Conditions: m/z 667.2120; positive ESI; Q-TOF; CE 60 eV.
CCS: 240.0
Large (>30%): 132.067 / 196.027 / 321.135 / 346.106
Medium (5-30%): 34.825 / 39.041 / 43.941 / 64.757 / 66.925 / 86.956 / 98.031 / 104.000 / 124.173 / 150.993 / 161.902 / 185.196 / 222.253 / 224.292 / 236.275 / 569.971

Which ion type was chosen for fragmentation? [2M+Na]+. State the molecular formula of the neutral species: C14H18N4O3S. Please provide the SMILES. N1(S(=O)(=O)c2cn(C(C)C)cn2)CC(C)Oc2ncccc21. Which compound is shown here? 4-({3-methyl-1H,2H,3H-pyrido[2,3-b][1,4]oxazin-1-yl}sulfonyl)-1-(propan-2-yl)-1H-imidazole.
